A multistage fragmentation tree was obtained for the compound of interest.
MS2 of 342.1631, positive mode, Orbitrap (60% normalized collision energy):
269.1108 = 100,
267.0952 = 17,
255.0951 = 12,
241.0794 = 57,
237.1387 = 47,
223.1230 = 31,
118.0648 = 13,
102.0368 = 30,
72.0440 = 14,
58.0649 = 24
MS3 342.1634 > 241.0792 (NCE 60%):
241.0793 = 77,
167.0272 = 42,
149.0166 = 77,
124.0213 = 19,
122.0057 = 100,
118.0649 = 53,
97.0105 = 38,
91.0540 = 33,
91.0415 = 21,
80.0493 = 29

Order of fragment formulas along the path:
C19H24N3OS+ -(C5H11NO)-> C14H13N2S+
What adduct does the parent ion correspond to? [M+H]+
Candidate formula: C19H23N3OS
Canonical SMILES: Cc1cccc(-c2nc3c(c(SCC(=O)N(C)C)n2)CCCC3)c1
